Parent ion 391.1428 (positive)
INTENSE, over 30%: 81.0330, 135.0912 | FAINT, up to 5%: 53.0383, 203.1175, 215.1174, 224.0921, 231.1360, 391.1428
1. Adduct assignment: [M+H]+
2. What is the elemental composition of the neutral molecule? C18H22N4O4S
3. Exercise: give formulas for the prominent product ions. 135.0912 C8H11N2+; 81.0330 C5H5O+
4. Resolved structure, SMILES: Cc1noc(C)c1S(=O)(=O)N(Cc1ccco1)Cc1nn(C)c2c1CCC2
5. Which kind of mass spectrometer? Orbitrap ID-X
6. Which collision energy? 20% (normalized)
